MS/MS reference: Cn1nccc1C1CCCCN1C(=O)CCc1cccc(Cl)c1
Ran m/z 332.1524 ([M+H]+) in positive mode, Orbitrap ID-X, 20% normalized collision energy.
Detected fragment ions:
WEAK [0-5%]	149.1074
MEDIUM [5-30%]	250.0996
STRONG [30-100%]	84.0807, 332.1527
